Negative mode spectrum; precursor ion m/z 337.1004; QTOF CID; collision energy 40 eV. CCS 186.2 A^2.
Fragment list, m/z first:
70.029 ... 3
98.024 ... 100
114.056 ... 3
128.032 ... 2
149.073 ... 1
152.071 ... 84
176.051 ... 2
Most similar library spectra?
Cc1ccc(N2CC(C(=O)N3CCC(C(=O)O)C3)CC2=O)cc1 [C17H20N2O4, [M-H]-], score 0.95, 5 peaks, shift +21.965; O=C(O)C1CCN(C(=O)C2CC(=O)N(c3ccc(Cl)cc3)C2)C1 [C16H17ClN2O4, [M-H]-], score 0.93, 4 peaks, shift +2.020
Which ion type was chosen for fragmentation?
[M-H]-
Molecular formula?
C16H16F2N2O4
Top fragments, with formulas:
152.071 C8H10NO2-; 114.056 C5H8NO2-; 98.024 C4H4NO2-; 70.029 C3H4NO-
In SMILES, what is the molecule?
O=C(O)C1CCN(C(=O)C2CC(=O)N(c3ccc(F)cc3F)C2)C1
Substance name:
1-[1-(2,4-difluorophenyl)-5-oxopyrrolidine-3-carbonyl]pyrrolidine-3-carboxylic acid
